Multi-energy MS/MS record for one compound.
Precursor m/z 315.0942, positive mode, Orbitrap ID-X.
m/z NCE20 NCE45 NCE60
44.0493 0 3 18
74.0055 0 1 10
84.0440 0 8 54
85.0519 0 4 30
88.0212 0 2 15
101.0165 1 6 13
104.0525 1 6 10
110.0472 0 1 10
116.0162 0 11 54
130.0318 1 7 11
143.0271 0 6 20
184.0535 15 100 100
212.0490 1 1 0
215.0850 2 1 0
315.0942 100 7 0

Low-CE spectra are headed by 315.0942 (C12H19N4O2S2+); high-CE spectra are headed by 184.0535 (C7H10N3OS+).
{"adduct": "[M+H]+", "formula": "C12H18N4O2S2", "smiles": "Cc1nsc(N2CCOC(C(=O)N3CCSCC3)C2)n1"}
